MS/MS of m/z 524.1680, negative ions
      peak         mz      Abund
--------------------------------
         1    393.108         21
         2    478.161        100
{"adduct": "[M+HCOO]-", "candidate_formulas": "C23H25ClF3N5O (-0.4 ppm), C24H31FNO4PS (+0.5 ppm), C15H23F6N7O4 (-3.7 ppm), C23H27F6NOS (-4.1 ppm); 135 CHNOPSFCl formulas within 5 ppm", "formula": "C23H25ClF3N5O", "fragments": "478.161 C23H24ClF3N5O-", "neutral_losses": "CH2O2 (formic acid from the adduct) to 478.161", "smiles": "N(C(=O)N1CCC(N=C2Nc3cc(F)ccc3N(CC(F)F)c3ccc(Cl)cc32)C1)C(C)C", "name": "NVS-PAK1-1", "instrument": "Orbitrap ID-X", "collision_energy": "NCE 15"}
